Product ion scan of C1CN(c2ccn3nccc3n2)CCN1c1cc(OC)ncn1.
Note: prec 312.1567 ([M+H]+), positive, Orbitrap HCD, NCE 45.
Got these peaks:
```text
111.0554	0.50
134.0714	0.08
137.0712	0.10
152.0819	0.82
161.0823	1.00
178.0979	0.24
187.0981	0.74
312.1574	0.07
```
